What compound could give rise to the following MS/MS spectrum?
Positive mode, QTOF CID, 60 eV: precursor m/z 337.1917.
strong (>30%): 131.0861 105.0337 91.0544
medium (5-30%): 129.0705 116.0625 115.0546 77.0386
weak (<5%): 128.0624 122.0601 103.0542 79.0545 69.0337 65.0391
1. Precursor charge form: [M+H]+
2. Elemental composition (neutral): C21H24N2O2
3. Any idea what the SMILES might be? CC(CC(=O)NC1CCCc2ccccc21)NC(=O)c1ccccc1
